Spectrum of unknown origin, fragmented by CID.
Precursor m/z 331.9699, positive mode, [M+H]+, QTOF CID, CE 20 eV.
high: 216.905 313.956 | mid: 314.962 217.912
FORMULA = C12H11BrClNO3
SMILES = C(=O)(NC1CC(C(=O)O)C1)c1ccc(Br)cc1Cl
NAME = (1s,3s)-3-(4-bromo-2-chlorobenzamido)cyclobutane-1-carboxylic acid
